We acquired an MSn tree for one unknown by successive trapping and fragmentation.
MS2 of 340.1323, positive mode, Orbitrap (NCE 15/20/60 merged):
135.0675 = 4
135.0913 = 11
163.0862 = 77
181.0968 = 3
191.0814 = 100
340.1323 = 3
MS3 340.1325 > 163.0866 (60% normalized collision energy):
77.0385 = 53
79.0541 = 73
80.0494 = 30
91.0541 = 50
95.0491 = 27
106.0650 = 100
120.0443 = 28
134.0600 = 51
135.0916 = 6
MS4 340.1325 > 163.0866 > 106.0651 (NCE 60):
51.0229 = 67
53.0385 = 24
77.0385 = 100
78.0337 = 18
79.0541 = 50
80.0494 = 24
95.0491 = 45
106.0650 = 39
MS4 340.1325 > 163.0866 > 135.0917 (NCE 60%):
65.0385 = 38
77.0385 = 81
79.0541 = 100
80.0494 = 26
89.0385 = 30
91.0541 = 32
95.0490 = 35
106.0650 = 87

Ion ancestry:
C15H22N3O4S+ -(C6H11NO3S)-> C9H11N2O+ -(C2H3NO)-> C7H8N+
C15H22N3O4S+ -(C6H11NO3S)-> C9H11N2O+ -(CO)-> C8H11N2+
Question: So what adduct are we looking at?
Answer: [M+H]+
Question: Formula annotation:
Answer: C15H21N3O4S
Question: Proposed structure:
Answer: CSCCC(NC(=O)Cn1nc2c(cc1=O)CCCC2)C(=O)O
